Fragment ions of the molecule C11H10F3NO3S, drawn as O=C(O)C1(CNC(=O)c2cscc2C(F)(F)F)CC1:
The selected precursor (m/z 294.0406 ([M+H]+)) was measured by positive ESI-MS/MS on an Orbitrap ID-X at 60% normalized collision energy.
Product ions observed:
53.0383 <0.04>; 150.9819 <0.13>; 178.9769 <1.00>
